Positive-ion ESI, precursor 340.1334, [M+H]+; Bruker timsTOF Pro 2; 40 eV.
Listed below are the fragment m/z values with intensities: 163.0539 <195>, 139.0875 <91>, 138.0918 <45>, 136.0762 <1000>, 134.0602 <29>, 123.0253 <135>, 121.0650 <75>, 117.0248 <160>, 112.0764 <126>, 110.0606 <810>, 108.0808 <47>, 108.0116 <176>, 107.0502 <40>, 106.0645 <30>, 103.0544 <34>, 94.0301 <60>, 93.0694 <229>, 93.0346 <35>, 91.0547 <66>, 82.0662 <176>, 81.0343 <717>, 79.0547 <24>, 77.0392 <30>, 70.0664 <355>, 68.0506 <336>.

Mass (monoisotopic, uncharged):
339.1253
Suggest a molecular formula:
C15H21N3O4S
Identify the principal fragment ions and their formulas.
136.0762 C8H10NO+; 110.0606 C6H8NO+; 81.0343 C5H5O+
What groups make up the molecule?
sulfonamide; pyrrolidine; furan
Connectivity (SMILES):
Cc1noc(C)c1CN(C)S(=O)(=O)N1CCCC1c1ccco1
